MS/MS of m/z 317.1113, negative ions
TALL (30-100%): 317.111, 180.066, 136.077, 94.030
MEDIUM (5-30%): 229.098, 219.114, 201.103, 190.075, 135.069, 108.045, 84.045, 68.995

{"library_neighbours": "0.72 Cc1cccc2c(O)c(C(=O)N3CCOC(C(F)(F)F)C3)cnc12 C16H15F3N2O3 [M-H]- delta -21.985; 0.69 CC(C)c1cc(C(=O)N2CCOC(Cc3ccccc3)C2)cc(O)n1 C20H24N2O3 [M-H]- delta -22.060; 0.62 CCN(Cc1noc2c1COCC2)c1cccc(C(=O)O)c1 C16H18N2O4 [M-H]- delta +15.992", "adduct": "[M-H]-", "neutral_mass": "318.1191", "formula": "C14H17F3N2O3", "fragments": "229.098 C13H13N2O2-; 219.114 C12H15N2O2-; 201.103 C12H13N2O-; 190.075 C10H10N2O2-; 136.077 C8H10NO-; 135.069 C8H9NO-; 94.030 C5H4NO-; 68.995 CF3-", "smiles": "CC(C)c1ccc(C(=O)N2CCOC(C(F)(F)F)C2)c(=O)[nH]1", "instrument": "Orbitrap ID-X, MSn scans merged into one pseudo-MS2", "collision_energy": "merged NCE 20/30/40/60"}
